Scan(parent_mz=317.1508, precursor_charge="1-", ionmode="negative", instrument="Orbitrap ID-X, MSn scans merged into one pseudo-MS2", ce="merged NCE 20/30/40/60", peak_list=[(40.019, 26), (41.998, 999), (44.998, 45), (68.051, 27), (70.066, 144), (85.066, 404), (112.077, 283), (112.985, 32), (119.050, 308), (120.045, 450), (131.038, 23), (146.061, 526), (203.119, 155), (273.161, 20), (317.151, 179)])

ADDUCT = [M-H]-
FORMULA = C17H22N2O4
GROUPS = carboxylic acid, amide, benzene ring
SMILES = CC(C)C(=O)N1CCCN(C(=O)c2cccc(C(=O)O)c2)CC1
